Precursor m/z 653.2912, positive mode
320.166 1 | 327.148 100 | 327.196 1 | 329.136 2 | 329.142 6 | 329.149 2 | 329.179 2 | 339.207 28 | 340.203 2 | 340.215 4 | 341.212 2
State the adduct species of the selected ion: [2M+H]+. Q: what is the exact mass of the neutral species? 326.1413. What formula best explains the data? C14H22N4O3S. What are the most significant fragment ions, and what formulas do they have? 327.148 C14H23N4O3S+. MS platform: Bruker timsTOF Pro 2. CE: 20 eV. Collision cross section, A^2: 256.4.
